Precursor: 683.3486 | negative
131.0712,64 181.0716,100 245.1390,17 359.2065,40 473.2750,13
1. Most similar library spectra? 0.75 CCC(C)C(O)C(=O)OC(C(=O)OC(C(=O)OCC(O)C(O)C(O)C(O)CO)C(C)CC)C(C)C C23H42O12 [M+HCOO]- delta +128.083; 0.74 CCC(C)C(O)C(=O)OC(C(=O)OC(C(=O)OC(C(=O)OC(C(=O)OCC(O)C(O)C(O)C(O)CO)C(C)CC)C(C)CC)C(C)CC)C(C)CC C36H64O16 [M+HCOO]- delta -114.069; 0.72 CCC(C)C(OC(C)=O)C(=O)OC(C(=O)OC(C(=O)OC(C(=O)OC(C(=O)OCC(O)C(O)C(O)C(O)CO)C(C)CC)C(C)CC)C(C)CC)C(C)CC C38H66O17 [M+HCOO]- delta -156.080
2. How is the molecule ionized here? [M+HCOO]-
3. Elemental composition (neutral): C30H54O14
4. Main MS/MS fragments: 473.2750 C24H41O9-; 359.2065 C18H31O7-; 245.1390 C12H21O5-; 181.0716 C6H13O6-; 131.0712 C6H11O3-
5. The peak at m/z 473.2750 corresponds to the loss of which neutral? C7H14O7
6. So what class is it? Peptidomimetics / Depsipeptides
7. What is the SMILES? CCC(C)C(O)C(=O)OC(C(=O)OC(C(=O)OC(C(=O)OCC(O)C(O)C(O)C(O)CO)C(C)CC)C(C)CC)C(C)CC
8. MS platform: Orbitrap ID-X
9. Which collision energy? NCE 20
